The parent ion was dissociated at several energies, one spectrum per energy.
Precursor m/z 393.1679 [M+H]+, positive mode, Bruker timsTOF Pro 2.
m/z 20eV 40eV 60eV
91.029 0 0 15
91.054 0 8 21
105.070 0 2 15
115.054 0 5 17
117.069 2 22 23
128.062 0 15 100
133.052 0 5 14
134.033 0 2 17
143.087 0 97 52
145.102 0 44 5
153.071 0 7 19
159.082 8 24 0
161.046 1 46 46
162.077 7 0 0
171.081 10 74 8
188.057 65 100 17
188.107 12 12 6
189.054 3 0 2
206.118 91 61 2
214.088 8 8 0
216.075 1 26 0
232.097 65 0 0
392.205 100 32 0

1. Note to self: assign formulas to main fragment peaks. 232.097 C13H14NO3+, 206.118 C12H16NO2+, 188.107 C12H14NO+, 188.057 C8H6N5O+, 171.081 C12H11O+, 159.082 C11H11O+, 153.071 C12H9+, 145.102 C11H13+
2. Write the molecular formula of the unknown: C20H20N6O3
3. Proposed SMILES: n1cccc(NC(=O)N2CCC(c3ccccc3C(=O)O)CC2)c1-n1cncn1
